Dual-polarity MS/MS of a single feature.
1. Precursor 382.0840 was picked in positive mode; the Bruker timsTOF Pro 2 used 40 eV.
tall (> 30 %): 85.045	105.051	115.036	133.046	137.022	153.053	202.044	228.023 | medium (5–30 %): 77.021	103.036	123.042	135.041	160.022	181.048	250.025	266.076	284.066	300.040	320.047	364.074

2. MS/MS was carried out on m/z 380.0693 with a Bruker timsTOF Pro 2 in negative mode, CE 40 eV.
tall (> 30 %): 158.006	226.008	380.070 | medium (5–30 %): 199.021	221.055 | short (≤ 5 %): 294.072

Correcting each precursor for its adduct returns 381.0767 from 382.0840 as [M+H]+; 381.0766 from 380.0693 as [M-H]-.
Q: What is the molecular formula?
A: C17H14F3N3O2S
Q: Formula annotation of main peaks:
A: from the [M+H]+ precursor, 228.023 C11H6N3OS+; 153.053 C6H8F3O+; 133.046 C6H7F2O+; 115.036 C6H5F2+; 105.051 C5H7F2+
Q: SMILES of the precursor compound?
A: N#Cc1ccc(-c2csc(NC(=O)C3(C(F)(F)F)CCOCC3)n2)cc1
